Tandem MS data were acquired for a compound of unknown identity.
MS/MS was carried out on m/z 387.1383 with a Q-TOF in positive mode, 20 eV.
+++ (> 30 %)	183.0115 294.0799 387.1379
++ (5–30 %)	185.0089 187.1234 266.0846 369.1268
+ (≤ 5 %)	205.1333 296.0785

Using [M+H]+, the arithmetic 387.1383 - 1.0073 gives 386.1310 Da for M.
Accurate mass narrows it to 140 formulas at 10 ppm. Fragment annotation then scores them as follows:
C17H23FN2O5S -0.4 ppm, 98%
C13H22N8O2S2 +0.8 ppm, 100%
C18H16F2N6O2 +1.9 ppm, 98%
C10H23FN8O3S2 -2.2 ppm, 100%
C20H22N2O4S +2.6 ppm, 100%
Both C20H22N2O4S and C13H22N8O2S2 annotate the same product ions, yet the formula is C20H22N2O4S (+2.6 ppm, RDBE 11).
Proposed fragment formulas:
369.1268 C20H21N2O3S+, loss of water (H2O)
294.0799 C14H16NO4S+, loss of C6H7N
266.0846 C13H16NO3S+, loss of C7H7NO
187.1234 C12H15N2+, loss of C8H8O4S
183.0115 C8H7O3S+, loss of C12H16N2O
Bond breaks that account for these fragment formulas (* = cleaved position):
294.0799 *C(=O)C1CCCN(C(=O)c2ccccc2S(C)(=O)=O)C1
266.0846 *C1CCCN(C(=O)c2ccccc2S(C)(=O)=O)C1
183.0115 *C(=O)c1ccccc1S(C)(=O)=O
Note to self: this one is CS(=O)(=O)c1ccccc1C(=O)N1CCCC(C(=O)Nc2ccccc2)C1, C20H22N2O4S.
